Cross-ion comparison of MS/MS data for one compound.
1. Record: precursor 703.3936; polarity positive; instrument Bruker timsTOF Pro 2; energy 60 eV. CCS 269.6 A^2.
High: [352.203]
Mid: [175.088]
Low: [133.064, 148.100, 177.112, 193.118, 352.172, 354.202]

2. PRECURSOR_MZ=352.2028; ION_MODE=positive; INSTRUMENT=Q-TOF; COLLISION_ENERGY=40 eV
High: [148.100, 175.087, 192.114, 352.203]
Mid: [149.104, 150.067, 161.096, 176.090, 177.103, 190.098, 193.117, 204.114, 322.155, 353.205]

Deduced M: 351.1932 from 703.3936 as [2M+H]+; 351.1955 from 352.2028 as [M+H]+.
Formula: C21H25N3O2
Fragments: from the [M+H]+ precursor, 204.114 C11H14N3O+, 192.114 C10H14N3O+, 175.087 C10H11N2O+, 150.067 C7H8N3O+, 148.100 C9H12N2+
Smiles: COc1ccccc1C1(CNC(=O)c2ccc(N3CCCC3)nc2)CC1
Name: N-{[1-(2-methoxyphenyl)cyclopropyl]methyl}-6-(pyrrolidin-1-yl)pyridine-3-carboxamide
